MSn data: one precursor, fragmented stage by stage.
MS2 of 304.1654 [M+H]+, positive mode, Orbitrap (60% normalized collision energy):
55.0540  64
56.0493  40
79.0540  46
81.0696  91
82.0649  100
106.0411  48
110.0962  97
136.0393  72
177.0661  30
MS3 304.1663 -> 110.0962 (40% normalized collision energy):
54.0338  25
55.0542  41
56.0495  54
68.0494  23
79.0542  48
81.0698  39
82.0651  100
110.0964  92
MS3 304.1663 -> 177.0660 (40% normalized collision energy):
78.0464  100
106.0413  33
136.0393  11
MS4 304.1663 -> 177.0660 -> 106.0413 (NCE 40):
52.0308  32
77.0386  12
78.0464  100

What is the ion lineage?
C16H22N3O3+ -(C9H10N2O3)-> C7H12N+
C16H22N3O3+ -(C7H13NO)-> C9H9N2O2+ -(C2H3N2O)-> C7H6O+
Question: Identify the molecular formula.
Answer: C16H21N3O3
Question: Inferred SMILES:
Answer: CN(C(=O)Cc1ccc([N+](=O)[O-])cc1)C1CN2CCC1CC2
